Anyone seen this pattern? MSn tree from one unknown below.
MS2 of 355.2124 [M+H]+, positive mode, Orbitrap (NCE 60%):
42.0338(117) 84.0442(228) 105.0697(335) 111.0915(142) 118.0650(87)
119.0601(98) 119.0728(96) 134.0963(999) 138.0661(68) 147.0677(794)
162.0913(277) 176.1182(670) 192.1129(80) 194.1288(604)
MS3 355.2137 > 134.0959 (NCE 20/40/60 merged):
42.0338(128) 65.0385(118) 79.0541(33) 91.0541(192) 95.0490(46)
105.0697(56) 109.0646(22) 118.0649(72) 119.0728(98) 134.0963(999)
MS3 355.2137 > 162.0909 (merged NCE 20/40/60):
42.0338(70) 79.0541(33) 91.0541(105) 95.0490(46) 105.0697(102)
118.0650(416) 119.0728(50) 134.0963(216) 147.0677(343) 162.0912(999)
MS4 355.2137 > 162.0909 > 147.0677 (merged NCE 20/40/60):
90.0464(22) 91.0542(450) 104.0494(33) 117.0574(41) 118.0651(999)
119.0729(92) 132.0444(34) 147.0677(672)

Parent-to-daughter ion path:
C20H27N4O2+ -(C11H15N3O2)-> C9H12N+
C20H27N4O2+ -(C10H15N3O)-> C10H12NO+ -(CH3)-> C9H9NO+
Based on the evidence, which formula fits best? C20H26N4O2. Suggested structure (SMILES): Cc1cccc(N(C)C(=O)Cn2c(N3CCCCC3)nc(C)cc2=O)c1. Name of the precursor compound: N-METHYL-2-[4-METHYL-6-OXO-2-(PIPERIDIN-1-YL)-1,6-DIHYDROPYRIMIDIN-1-YL]-N-(3-METHYLPHENYL)ACETAMIDE.
